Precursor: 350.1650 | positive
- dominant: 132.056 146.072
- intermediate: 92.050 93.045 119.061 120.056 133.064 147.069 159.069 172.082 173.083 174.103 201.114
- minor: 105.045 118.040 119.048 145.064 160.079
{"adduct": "[M+H]+", "candidate_formulas": "C17H29Cl2NO2 (+0.5 ppm), C16H23N5O2S (+1.4 ppm), C17H24N3O3P (+6.3 ppm), C19H25FNO2P (-8.5 ppm); 52 CHNOPSFCl formulas within 10 ppm", "formula": "C16H23N5O2S", "fragments": "174.103 C10H12N3+, 146.072 C8H8N3+, 132.056 C7H6N3+", "groups": "sulfonamide, piperidine, imidazole", "smiles": "O=S(=O)(NC1CCCC1)C1CCCN(c2nccn3cncc23)C1", "name": "N-cyclopentyl-1-{imidazo[1,5-a]pyrazin-8-yl}piperidine-3-sulfonamide", "instrument": "Bruker timsTOF Pro 2", "collision_energy": "60 eV", "ccs": "180.2"}
